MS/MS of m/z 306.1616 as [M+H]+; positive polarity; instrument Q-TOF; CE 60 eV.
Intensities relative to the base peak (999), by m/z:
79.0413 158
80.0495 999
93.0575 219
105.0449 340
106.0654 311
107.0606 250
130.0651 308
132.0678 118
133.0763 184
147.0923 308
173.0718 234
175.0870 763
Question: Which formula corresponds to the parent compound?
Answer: C16H20FN3O2
Question: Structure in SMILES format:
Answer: CCN1C(=O)CCC(C(=O)N2CC(F)C2)C1c1ccncc1
